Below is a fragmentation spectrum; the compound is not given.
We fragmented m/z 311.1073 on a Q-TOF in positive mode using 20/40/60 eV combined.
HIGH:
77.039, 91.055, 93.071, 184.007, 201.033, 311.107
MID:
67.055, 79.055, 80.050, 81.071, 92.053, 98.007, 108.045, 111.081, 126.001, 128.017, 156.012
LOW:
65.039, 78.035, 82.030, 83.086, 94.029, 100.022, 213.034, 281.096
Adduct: [M+H]+
Precursor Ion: C14H19N2O4S+
Formula: C14H18N2O4S
Smiles: C1COCC12CC(NC(=O)c1ncccc1S(C)(=O)=O)C2
